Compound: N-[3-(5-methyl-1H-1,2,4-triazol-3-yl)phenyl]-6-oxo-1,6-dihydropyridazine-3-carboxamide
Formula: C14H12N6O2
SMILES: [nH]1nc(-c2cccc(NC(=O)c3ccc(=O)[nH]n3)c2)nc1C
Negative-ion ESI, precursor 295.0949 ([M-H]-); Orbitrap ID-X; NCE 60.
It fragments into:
Peak m/z	RA
41.0028	133
41.9981	861
65.0029	57
67.0185	121
95.0247	999
115.0301	75
156.0329	78
156.0567	102
157.0645	38
173.0833	159
174.0674	38
199.0627	700
